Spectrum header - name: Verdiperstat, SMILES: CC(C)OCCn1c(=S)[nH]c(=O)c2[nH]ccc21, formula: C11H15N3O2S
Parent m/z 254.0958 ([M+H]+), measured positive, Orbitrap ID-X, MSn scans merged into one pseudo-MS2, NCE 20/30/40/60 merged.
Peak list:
194.0384 <100> C8H8N3OS+, 212.0492 <17> C8H10N3O2S+, 135.0554 <17>, 134.0350 <11>, 80.0495 <10>, 254.0964 <9> C11H16N3O2S+, 106.0401 <9>, 138.0122 <7> C5H4N3S+
